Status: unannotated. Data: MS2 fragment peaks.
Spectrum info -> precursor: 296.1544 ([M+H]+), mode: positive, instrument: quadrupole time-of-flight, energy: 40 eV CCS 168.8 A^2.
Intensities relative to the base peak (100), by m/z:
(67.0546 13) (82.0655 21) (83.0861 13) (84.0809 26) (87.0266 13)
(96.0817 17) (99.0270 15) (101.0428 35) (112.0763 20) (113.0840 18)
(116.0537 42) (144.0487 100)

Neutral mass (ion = [M+H]+): 296.1544 - 1.0073 = 295.1471 Da.
Note: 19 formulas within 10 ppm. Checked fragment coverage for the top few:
C13H21N5OS +1.5 ppm, 100%
C12H25NO5S +6.0 ppm, 100%
C10H25N5OS2 -9.9 ppm, 100%
The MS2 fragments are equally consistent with C13H21N5OS and with C12H25NO5S; C13H21N5OS is the formula (+1.5 ppm, RDBE 6).
Fragment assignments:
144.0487 C6H10NOS+, loss of C7H12N4
116.0537 C5H10NS+, loss of C8H12N4O
101.0428 C5H9S+, loss of C8H13N5O
84.0809 C5H10N+, loss of C8H12N4OS
82.0655 C5H8N+, loss of C8H14N4OS
This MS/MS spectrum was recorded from C1CCCC(Sc2nnnn2C2CCCCC2)C(=O)N1, which has the formula C13H21N5OS.
